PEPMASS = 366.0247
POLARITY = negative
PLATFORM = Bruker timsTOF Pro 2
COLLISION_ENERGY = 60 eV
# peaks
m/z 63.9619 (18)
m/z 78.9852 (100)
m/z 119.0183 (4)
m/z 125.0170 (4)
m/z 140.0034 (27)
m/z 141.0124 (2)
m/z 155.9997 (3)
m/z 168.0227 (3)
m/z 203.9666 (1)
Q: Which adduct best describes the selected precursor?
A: [M-H]-
Q: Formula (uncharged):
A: C13H18ClNO5S2
Q: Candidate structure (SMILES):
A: COc1cc(C)c(S(=O)(=O)NCC2(S(C)(=O)=O)CC2)cc1Cl
